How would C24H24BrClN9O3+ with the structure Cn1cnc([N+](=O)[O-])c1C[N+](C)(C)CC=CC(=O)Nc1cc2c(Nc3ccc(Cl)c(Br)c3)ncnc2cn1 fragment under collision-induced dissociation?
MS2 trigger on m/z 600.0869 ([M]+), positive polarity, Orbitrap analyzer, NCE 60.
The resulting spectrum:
183.0666(100) [C10H7N4+] 58.0286(96) 198.0776(92) [C10H8N5+] 55.0415(79) [C3H5N+] 171.0668(66) [C9H7N4+] 138.1026(59) [C7H12N3+]
82.0649(59) [C5H8N+] 109.0394(51) [C5H5N2O+] 140.0454(46) [C5H6N3O2+] 112.0755(43) [C6H10NO+] 81.0445(42) [C4H5N2+] 211.0616(42) [C11H7N4O+]
127.0182(37) 156.0556(33) 105.0446(32) 84.0806(31) [C5H10N+]
